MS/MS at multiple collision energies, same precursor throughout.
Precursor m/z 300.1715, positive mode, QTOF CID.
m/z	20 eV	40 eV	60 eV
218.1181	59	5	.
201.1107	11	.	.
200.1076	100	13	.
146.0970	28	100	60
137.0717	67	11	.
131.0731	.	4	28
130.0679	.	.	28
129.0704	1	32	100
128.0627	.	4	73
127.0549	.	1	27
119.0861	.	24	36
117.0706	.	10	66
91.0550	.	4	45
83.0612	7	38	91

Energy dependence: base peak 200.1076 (C13H14NO+) at low CE -> 129.0704 (C10H9+) at high CE.
What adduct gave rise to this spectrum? [M+H]+
Top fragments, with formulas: 218.1181 C13H16NO2+; 200.1076 C13H14NO+; 146.0970 C10H12N+; 137.0717 C7H9N2O+; 131.0731 C9H9N+; 129.0704 C10H9+; 128.0627 C10H8+; 127.0549 C10H7+
What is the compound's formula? C17H21N3O2
Deduced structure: c1(C)cnn(CCC(=O)N2CCc3ccccc3C2CO)c1
